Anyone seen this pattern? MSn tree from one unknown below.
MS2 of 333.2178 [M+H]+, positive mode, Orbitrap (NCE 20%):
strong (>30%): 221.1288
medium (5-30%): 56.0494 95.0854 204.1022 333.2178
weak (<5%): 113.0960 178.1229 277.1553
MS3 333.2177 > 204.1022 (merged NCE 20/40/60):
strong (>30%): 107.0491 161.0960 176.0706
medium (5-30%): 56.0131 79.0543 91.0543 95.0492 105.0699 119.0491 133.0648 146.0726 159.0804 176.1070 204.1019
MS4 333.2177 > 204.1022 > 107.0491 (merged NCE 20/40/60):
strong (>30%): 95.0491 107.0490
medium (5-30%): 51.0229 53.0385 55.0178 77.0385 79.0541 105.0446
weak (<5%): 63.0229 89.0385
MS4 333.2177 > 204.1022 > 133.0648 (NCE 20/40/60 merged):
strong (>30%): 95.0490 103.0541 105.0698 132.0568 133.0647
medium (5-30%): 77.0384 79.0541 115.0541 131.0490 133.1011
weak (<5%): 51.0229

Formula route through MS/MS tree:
C19H29N2O3+ -(C7H15NO)-> C12H14NO2+ -(C5H7NO)-> C7H7O+
C19H29N2O3+ -(C7H15NO)-> C12H14NO2+ -(C3H5NO)-> C9H9O+
1. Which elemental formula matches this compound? C19H28N2O3
2. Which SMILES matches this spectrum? CC1(C)CC(NC(=O)N2CCC(c3ccc(O)cc3)CC2)CCO1
